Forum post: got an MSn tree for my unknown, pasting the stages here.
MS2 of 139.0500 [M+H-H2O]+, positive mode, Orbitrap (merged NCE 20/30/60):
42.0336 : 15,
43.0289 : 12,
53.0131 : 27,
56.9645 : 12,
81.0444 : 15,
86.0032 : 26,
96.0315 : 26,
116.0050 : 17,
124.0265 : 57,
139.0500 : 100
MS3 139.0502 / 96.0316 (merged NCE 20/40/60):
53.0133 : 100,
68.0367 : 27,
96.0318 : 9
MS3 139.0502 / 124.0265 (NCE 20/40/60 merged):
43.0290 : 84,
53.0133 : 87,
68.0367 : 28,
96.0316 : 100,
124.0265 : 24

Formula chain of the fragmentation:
C6H7N2O2+, minus C2H3O gives C4H4N2O+
C6H7N2O2+, minus CH3 gives C5H4N2O2+
Question: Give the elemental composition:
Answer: C6H8N2O3
Question: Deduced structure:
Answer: COc1cc(C(=O)O)nn1C
